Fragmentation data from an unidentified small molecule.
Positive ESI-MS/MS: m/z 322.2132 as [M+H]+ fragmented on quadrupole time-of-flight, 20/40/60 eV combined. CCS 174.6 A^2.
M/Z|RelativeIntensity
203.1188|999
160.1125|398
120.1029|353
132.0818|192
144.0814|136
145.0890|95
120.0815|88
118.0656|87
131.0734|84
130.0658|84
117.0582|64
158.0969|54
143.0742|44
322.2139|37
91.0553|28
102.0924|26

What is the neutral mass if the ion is [M+H]+? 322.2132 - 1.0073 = 321.2059 Da.
15 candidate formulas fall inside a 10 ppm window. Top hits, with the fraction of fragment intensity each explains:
C14H28FN3O4 -1.4 ppm, 15%
C17H27N3O3 +2.1 ppm, 100%
C11H28N7O2P +5.3 ppm, 61%
C15H24FN7 -5.6 ppm, 86%
C10H24FN9O2 +6.9 ppm, 79%
m/z 120.1029 -> C5H14NO2+ (from C17H27N3O3); no match within C15H24FN7.
Most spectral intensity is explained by C17H27N3O3; it sits at +2.1 ppm with RDBE 6.
Main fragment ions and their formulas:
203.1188 C12H15N2O+, loss of C5H13NO2
160.1125 C11H14N+, loss of C6H14N2O3
144.0814 C10H10N+, loss of C7H18N2O3
132.0818 C9H10N+, loss of C8H18N2O3
120.1029 C5H14NO2+, loss of C12H14N2O
This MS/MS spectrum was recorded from COCCC(CO)NC(=O)NCC1CCN(C)c2ccccc21, which has the formula C17H27N3O3.
